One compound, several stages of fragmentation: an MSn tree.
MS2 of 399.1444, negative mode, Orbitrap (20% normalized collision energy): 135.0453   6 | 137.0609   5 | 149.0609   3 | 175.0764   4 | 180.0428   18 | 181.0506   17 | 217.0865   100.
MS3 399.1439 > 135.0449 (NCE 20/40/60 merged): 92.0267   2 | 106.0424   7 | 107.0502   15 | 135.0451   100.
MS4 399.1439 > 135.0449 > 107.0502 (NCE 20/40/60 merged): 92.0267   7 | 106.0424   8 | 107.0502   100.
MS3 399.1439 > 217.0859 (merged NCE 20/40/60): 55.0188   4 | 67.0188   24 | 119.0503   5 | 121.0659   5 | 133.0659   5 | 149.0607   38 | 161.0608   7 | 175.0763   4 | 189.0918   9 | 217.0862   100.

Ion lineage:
C22H23O7- -(C14H16O5)-> C8H7O2- -(CO)-> C7H7O-
C22H23O7- -(C9H10O4)-> C13H13O3-
Which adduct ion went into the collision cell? [M-H]-
Formula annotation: C22H24O7
Connectivity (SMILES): CC=CC1=CC2=C(CO1)C(=O)C(C)(OC(=O)c1c(C)cc(O)cc1OC)C(O)C2
Structure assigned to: Kasanosin C
